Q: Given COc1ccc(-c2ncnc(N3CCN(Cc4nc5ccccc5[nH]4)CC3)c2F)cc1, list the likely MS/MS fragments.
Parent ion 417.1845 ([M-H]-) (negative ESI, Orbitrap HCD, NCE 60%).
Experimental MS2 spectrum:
strong (>30%): 130.053 203.049 218.073
medium (5-30%): 172.087 216.057 287.131
